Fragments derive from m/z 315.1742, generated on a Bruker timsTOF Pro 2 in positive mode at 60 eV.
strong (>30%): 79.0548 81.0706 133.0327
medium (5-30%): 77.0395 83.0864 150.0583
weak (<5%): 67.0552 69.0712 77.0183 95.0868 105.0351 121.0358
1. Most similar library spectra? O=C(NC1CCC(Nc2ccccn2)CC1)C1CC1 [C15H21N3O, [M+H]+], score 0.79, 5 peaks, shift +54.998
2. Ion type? [M+H]+
3. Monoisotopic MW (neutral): 314.1664
4. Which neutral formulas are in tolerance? C15H26N2O3S (+1.6 ppm), C13H28FO5P (+3.5 ppm), C15H23FN2O4 (+8.7 ppm); 33 CHNOPSFCl formulas within 10 ppm
5. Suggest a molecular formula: C15H26N2O3S
6. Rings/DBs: 4
7. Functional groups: sulfone, urea
8. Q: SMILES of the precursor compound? O=C(NCC1CCCS1(=O)=O)NC1CC1C1CCCCC1
